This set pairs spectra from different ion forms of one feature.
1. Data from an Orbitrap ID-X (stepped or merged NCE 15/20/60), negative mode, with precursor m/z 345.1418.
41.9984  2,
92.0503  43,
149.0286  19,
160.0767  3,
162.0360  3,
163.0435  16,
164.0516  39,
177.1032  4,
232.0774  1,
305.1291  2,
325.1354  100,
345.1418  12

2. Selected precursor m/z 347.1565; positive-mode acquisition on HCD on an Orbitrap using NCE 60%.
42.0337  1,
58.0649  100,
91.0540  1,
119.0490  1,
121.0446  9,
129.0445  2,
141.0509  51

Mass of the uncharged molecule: 346.1491 from 345.1418 as [M-H]-, 346.1492 from 347.1565 as [M+H]+.
- Predicted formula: C19H20F2N2O2
- Annotate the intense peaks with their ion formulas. from the [M+H]+ precursor, 141.0509 C8H7F2+; 121.0446 C8H6F+; 58.0649 C3H8N+
- Inferred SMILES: CC(C(=O)NC(C)(C)C(=O)Nc1ccccc1)c1c(F)cccc1F
